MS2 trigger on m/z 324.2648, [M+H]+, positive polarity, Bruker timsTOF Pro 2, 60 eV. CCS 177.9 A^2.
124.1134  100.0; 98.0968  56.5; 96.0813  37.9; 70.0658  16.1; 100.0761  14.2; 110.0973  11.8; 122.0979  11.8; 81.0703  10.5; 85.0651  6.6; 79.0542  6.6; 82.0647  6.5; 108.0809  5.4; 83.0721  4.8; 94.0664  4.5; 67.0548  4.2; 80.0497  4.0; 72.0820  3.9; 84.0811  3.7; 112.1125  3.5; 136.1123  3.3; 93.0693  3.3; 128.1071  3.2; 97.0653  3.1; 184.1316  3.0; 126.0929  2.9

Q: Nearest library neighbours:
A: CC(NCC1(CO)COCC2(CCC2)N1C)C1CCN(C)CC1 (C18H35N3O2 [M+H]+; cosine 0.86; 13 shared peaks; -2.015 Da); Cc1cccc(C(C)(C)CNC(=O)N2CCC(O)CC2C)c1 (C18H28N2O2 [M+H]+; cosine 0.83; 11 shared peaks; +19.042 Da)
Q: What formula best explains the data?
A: C18H33N3O2
Q: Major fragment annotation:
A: 124.1134 C8H14N+; 100.0761 C5H10NO+; 98.0968 C6H12N+; 96.0813 C6H10N+; 70.0658 C4H8N+
Q: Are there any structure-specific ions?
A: 100.0761 = methylene-morpholinium; 70.0658 = pyrrolinium (proline/pyrrolidine immonium)
Q: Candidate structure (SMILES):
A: CN1C2(CCC2)COCC1(CO)CNC1CCN2CCCC2C1
Q: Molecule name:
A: (5-methyl-6-{[(octahydroindolizin-7-yl)amino]methyl}-8-oxa-5-azaspiro[3.5]nonan-6-yl)methanol
